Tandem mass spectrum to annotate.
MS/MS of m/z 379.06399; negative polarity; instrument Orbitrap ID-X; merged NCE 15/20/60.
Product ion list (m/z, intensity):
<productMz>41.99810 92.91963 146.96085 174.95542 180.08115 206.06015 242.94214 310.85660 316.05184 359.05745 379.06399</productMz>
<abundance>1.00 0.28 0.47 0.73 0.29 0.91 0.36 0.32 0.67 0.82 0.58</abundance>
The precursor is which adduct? [M-H]-. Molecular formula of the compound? C21H14ClFN2O2. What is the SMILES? O=C(NC(=O)c1c(F)cccc1Cl)NC1c2ccccc2-c2ccccc21.
